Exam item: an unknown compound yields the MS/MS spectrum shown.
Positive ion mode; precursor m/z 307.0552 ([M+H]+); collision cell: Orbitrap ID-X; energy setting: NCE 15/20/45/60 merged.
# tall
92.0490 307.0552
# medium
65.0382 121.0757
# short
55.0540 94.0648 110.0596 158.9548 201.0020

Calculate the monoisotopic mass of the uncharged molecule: 306.0480. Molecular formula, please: C13H15BrN4. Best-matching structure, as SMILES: Brc1cnn(CC2CN(Cc3cccnc3)C2)c1.
